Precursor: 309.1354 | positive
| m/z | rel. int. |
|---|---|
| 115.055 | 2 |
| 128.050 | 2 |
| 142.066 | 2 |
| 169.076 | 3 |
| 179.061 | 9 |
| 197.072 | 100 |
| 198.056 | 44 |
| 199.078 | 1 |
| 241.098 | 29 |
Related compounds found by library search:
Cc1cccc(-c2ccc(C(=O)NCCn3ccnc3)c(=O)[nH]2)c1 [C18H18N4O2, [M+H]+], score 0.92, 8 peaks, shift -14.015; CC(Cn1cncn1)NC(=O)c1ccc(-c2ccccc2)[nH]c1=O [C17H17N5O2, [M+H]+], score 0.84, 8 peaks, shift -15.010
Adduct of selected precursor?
[M+H]+
Anyone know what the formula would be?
C17H16N4O2
Interpreted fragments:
241.098 C14H13N2O2+; 198.056 C12H8NO2+; 197.072 C12H9N2O+; 179.061 C12H7N2+; 169.076 C11H9N2+
What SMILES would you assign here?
O=C(NCCn1ccnc1)c1ccc(-c2ccccc2)[nH]c1=O
MS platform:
Bruker timsTOF Pro 2
Energy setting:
40 eV
Collision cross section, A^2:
178.3
